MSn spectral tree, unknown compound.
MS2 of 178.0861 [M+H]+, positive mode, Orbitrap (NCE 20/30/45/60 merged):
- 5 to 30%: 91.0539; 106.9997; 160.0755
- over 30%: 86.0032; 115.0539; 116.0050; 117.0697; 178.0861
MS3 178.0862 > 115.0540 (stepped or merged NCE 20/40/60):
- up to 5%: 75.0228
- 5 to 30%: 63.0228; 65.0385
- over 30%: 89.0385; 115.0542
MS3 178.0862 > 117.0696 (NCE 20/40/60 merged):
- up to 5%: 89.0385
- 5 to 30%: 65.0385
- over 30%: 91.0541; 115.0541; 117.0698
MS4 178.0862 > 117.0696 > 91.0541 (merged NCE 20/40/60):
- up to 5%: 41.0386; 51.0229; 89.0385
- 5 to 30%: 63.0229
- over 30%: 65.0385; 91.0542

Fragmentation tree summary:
C10H12NO2+ -(CH5NO2)-> C9H7+
C10H12NO2+ -(CH3NO2)-> C9H9+ -(C2H2)-> C7H7+
Q: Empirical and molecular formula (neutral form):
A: C10H11NO2
Q: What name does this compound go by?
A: 1,2,3,4-tetrahydroisoquinoline-5-carboxylic acid
Q: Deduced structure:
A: O=C(O)c1cccc2c1CCNC2
